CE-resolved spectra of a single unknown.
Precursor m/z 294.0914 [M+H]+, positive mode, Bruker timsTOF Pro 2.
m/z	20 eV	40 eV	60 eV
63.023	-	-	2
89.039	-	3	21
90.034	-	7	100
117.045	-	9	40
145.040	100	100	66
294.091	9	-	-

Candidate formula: C13H15N3O3S. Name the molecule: 4-(1H-indazole-3-carbonyl)-2-methyl-1lambda6-thiomorpholine-1,1-dione. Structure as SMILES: CC1CN(C(=O)c2n[nH]c3ccccc23)CCS1(=O)=O.
